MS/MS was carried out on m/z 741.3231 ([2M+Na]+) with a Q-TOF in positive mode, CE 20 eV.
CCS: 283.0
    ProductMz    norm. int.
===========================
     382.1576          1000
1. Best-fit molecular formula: C19H25N3O2S
2. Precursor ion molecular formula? C38H50N6NaO4S2+
